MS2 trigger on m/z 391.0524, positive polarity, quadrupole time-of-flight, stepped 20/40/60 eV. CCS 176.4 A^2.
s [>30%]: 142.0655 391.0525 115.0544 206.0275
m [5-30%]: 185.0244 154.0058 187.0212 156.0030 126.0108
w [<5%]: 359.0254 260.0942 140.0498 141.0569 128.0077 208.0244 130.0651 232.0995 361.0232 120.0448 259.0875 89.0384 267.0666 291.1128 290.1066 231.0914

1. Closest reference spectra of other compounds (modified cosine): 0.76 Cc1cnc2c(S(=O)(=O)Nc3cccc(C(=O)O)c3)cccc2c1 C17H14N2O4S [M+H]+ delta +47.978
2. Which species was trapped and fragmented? [M+H]+
3. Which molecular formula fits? C18H15ClN2O4S
4. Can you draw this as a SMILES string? C(=O)(OC)c1cc(NS(=O)(=O)c2cccc3cc(C)cnc23)ccc1Cl
